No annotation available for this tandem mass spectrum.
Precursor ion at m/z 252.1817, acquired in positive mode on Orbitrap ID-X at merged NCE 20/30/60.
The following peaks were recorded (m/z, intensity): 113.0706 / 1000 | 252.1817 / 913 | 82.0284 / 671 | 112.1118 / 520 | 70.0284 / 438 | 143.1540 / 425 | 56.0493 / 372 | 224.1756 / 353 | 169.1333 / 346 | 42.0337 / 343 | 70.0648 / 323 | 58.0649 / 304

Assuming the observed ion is [M+H]+, M is 252.1817 - 1.0073 = 251.1744 Da.
2 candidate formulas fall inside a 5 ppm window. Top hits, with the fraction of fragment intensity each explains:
C12H21N5O -0.7 ppm, 100%
C11H25NO5 +4.6 ppm, 6%
A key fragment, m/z 113.0706, matches C5H9N2O+ derived from C12H21N5O and has no counterpart in C11H25NO5.
Consensus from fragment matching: C12H21N5O (-0.7 ppm error, RDBE 5).
Fragment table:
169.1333 C9H17N2O+, loss of C3H5N3
143.1540 C8H19N2+, loss of C4H3N3O
113.0706 C5H9N2O+, loss of C7H13N3
112.1118 C7H14N+, loss of C5H8N4O
82.0284 C4H4NO+, loss of C8H18N4
70.0648 C4H8N+, loss of C8H14N4O
70.0284 C3H4NO+, loss of C9H18N4
56.0493 C3H6N+, loss of C9H16N4O
42.0337 C2H4N+, loss of C10H18N4O
With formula C12H21N5O, the structure that explains the spectrum is CC(C)C1CN(C)CCN1C(=O)c1cnnn1C.
